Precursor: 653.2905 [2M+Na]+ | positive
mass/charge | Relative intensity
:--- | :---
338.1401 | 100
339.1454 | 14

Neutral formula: C15H25NO4S. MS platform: Bruker timsTOF Pro 2. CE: 40 eV. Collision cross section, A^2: 293.6.
